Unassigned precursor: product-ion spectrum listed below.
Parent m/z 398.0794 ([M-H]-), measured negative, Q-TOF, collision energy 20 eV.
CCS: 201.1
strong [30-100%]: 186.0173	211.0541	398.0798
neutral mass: 399.0864
formula: C17H16F3N3O3S
smiles: CNS(=O)(=O)c1ccc2c(c1)N(C(=O)Cc1cccc(C(F)(F)F)n1)CC2
